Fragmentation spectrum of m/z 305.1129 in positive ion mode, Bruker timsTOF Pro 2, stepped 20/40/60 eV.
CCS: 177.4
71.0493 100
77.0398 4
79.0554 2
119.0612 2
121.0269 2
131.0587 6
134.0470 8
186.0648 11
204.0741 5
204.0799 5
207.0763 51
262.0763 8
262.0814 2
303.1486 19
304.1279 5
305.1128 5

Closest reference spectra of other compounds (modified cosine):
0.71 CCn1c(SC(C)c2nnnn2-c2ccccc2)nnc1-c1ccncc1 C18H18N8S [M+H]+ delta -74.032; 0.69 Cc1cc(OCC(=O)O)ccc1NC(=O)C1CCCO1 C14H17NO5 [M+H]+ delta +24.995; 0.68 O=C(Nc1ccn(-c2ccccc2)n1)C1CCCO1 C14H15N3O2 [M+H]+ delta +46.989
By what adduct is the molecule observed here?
[M+H]+
State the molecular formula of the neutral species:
C15H16N2O5
Annotated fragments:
207.0763 C10H11N2O3+; 131.0587 C8H7N2+; 71.0493 C4H7O+
Exam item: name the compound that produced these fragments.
methyl 2-{4-[5-(oxolan-2-yl)-1,2,4-oxadiazol-3-yl]phenoxy}acetate
Compound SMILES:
COC(=O)COc1ccc(-c2noc(C3CCCO3)n2)cc1
